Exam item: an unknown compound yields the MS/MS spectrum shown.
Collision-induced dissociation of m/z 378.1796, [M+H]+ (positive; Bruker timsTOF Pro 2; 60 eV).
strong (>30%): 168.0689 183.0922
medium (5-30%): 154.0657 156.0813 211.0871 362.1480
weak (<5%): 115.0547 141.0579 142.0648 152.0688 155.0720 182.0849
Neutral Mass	377.1715
Formula	C20H22F3N3O
Groups	amide; aniline nitrogen; benzene ring; pyridine; piperidine; trifluoromethyl
Smiles	CN(C)c1ccc(-c2cncc(C(=O)N3CCC(C(F)(F)F)CC3)c2)cc1
Name	N,N-dimethyl-4-{5-[4-(trifluoromethyl)piperidine-1-carbonyl]pyridin-3-yl}aniline
